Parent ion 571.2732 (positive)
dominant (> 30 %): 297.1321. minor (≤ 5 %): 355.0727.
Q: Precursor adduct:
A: [2M+Na]+
Q: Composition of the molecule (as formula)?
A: C14H18N4O2
Q: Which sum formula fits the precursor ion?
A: C28H36N8NaO4+
Q: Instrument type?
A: Bruker timsTOF Pro 2
Q: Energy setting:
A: 20 eV
Q: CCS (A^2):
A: 227.5
